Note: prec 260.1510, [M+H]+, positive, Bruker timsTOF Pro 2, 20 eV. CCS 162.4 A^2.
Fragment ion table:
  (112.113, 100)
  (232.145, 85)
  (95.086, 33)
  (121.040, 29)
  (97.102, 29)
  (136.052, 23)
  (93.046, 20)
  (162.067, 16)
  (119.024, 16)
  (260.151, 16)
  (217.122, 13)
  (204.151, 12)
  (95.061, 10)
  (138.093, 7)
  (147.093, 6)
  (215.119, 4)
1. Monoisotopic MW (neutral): 259.1433
2. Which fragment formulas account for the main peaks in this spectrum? 138.093 C8H12NO+, 112.113 C7H14N+, 97.102 C7H13+, 95.086 C7H11+
3. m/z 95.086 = C7H11+
4. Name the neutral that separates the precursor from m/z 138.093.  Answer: C5H6N4
5. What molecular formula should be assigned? C13H17N5O
6. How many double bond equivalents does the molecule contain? 8
7. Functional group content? amide; pyridine; pyrrolidine
8. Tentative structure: CC1CCC(C)(C)N1C(=O)c1ccc2nnnn2c1
9. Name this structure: 2,2,5-trimethyl-1-{[1,2,3,4]tetrazolo[1,5-a]pyridine-6-carbonyl}pyrrolidine
